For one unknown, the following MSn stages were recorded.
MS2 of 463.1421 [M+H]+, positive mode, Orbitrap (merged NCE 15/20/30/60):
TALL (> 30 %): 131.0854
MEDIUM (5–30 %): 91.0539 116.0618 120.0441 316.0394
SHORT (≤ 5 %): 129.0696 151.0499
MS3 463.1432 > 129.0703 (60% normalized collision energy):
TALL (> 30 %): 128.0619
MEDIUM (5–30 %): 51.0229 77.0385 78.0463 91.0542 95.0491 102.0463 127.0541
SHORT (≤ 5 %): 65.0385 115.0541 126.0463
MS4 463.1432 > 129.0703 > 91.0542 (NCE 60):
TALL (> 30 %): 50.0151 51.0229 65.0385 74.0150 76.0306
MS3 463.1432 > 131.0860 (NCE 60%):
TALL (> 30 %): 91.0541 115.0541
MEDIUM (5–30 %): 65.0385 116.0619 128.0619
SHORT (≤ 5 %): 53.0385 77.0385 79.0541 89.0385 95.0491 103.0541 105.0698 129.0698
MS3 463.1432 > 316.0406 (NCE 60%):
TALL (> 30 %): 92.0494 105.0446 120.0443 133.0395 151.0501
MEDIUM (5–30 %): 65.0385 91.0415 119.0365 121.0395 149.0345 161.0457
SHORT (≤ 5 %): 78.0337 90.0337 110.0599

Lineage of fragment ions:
C24H23N4O4S+ -(C14H14N4O4S)-> C10H9+ -(C3H2)-> C7H7+
C24H23N4O4S+ -(C14H12N4O4S)-> C10H11+
Q: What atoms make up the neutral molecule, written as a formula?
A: C24H22N4O4S
Q: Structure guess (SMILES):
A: O=C(NCc1ccc2c(c1)CCC2)c1ccc(NS(=O)(=O)c2ccc3[nH]c(=O)[nH]c3c2)cc1
